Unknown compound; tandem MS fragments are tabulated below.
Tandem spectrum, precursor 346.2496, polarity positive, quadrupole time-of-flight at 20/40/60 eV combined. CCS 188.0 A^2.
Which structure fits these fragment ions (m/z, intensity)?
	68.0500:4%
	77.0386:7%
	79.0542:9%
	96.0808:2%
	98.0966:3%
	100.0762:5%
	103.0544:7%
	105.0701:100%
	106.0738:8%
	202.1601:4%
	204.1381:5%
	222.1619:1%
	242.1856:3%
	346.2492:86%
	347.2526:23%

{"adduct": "[M+H]+", "neutral_mass": "345.2416", "precursor_ion": "C20H32N3O2+", "diagnostic_ions": "77.0386 = phenyl", "formula": "C20H31N3O2", "rdbe": "7", "smiles": "COC1CNC(C(=O)NCC2CCN(Cc3ccc(C)cc3)CC2)C1"}
